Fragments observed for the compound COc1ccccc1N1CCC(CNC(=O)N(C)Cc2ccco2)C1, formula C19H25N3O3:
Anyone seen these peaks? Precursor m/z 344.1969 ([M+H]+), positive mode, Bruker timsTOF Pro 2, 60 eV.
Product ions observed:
strong (>30%): 81.0338 120.0453 121.0530 136.0764 188.1073
medium (5-30%): 106.0659 108.0458 123.0690 130.0658 133.0533 134.0610 146.0608 147.0685 160.0764 161.0839 162.0922 172.0763 174.0918 190.1221 233.1280
